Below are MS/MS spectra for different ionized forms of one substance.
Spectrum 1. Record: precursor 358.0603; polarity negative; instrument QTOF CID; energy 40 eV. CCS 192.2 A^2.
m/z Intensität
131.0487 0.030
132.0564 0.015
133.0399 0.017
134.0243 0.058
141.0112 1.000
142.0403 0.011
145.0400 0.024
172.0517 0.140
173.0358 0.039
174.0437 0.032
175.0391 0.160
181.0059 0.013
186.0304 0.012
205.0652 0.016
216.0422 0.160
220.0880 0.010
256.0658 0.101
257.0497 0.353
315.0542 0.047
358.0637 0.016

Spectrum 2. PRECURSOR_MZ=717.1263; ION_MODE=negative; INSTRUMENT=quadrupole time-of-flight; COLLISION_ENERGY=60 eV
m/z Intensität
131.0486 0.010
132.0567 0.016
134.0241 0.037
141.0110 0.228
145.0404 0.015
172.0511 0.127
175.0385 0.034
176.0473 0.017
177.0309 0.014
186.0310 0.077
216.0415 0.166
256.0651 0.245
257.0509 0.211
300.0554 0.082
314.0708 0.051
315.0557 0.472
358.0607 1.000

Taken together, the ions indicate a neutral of 359.0676 from 358.0603 as [M-H]-; 359.0668 from 717.1263 as [2M-H]-.
Which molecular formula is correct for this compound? C17H14ClN3O4. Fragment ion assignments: from the [2M-H]- precursor, 358.0607 C17H13ClN3O4-, 300.0554 C15H11ClN3O2-, 216.0415 C10H6N3O3-, 172.0511 C9H6N3O-, 141.0110 C7H6ClO-. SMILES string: O(CC(=O)Nc1cccc(-c2noc(=O)[nH]2)c1)c1cccc(Cl)c1C.
